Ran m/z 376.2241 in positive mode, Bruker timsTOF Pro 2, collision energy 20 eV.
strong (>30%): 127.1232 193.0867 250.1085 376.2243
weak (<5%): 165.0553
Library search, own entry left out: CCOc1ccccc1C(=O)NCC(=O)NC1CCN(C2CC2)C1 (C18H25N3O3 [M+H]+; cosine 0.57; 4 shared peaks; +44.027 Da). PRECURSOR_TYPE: [M+H]+. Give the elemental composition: C20H29N3O4. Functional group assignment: amide; tertiary amine; benzene ring; piperazine; pyrrolidine. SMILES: C(=O)(CNC(=O)c1ccc(OCC)c(OCC)c1)N1CCN2CCCC2C1.
